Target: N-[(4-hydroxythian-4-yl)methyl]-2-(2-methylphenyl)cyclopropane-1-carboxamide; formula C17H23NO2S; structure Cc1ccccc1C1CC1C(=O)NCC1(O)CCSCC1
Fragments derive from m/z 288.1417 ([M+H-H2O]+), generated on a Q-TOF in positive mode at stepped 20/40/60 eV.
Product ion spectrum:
w, <5%: m/z 176.108 [C11H14NO+]
m, 5-30%: m/z 79.054 [C6H7+] 116.062 [C9H8+] 91.054 [C7H7+] 77.039 [C6H5+] 130.070 [C6H12NS+] 85.011 [C4H5S+] 129.070 [C10H9+]
s, >30%: m/z 159.081 [C11H11O+] 144.058 [C10H8O+] 288.142 [C17H22NOS+] 113.042 [C6H9S+] 141.070 [C11H9+] 115.054 [C9H7+] 131.086 [C10H11+]
